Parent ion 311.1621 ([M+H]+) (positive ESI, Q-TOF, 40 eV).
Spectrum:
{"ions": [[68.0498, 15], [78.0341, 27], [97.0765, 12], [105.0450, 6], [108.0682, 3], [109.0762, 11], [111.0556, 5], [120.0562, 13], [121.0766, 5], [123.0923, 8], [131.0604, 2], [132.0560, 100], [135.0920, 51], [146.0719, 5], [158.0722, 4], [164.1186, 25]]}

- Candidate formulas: C13H19FN6O2 (-1.7 ppm), C16H18N6O (+2.0 ppm), C15H22F4O2 (-2.5 ppm), C15H28ClFOS (+4.8 ppm), C15H25F3OS (-9.7 ppm); 33 CHNOPSFCl formulas within 10 ppm
- State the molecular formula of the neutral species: C16H18N6O
- Top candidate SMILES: n1cccc(-c2noc(CN3CC(n4nc(C)cc4C)C3)n2)c1
- Assigned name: 3-(5-{[3-(3,5-dimethyl-1H-pyrazol-1-yl)azetidin-1-yl]methyl}-1,2,4-oxadiazol-3-yl)pyridine
